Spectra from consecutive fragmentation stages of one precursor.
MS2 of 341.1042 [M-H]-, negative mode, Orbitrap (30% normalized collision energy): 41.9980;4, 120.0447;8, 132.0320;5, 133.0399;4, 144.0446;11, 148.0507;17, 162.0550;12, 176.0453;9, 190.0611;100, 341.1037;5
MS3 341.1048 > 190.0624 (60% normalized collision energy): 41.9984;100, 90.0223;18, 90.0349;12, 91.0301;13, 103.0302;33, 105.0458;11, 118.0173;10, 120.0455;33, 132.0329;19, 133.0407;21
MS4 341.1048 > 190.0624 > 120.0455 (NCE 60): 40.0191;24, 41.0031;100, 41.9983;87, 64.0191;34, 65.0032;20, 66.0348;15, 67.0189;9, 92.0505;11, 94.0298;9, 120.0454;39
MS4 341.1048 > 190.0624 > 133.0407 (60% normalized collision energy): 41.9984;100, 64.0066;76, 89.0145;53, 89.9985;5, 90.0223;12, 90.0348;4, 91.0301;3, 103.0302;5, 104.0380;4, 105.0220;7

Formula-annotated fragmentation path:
C17H14FN4O3- -(C8H6FNO)-> C9H8N3O2- -(C2H2N2O)-> C7H6NO-
C17H14FN4O3- -(C8H6FNO)-> C9H8N3O2- -(C2H3NO)-> C7H5N2O-
formula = C17H15FN4O3
smiles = O=C(Cn1cc(-c2nnc(C)o2)ccc1=O)Nc1cc(C)ccc1F
name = N-(2-FLUORO-5-METHYLPHENYL)-2-[5-(5-METHYL-1,3,4-OXADIAZOL-2-YL)-2-OXO-1,2-DIHYDROPYRIDIN-1-YL]ACETAMIDE
